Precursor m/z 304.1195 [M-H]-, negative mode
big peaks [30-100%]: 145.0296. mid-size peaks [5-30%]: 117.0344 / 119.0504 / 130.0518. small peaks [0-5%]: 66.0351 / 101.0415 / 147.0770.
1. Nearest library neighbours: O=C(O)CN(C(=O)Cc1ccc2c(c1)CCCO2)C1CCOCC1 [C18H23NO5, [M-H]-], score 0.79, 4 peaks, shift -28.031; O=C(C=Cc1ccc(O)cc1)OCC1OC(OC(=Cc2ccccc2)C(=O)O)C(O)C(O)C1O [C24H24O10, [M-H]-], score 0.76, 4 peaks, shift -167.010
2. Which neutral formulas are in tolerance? C16H19NO5 (+1.5 ppm), C11H22F3NO3S (-1.5 ppm), C15H20N3O2P (-8.3 ppm), C14H18F3NO3 (+9.5 ppm); 30 CHNOPSFCl formulas within 10 ppm
3. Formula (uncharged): C16H19NO5
4. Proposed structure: O=C(O)C1COCCN1C(=O)Cc1ccc2c(c1)CCCO2
5. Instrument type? Bruker timsTOF Pro 2
6. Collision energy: 60 eV
7. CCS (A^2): 176.6
